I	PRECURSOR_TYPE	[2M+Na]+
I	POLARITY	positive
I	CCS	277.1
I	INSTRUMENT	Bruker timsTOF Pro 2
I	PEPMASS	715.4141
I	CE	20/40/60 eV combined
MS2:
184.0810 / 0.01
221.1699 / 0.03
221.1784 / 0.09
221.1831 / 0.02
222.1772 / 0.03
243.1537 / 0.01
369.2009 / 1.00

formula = C17H26N6O2
smiles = c1(C)nc(C)n(CC2CCCN(C(C)C(=O)Nc3cc(C)on3)C2)n1
name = 2-{3-[(3,5-dimethyl-1H-1,2,4-triazol-1-yl)methyl]piperidin-1-yl}-N-(5-methyl-1,2-oxazol-3-yl)propanamide
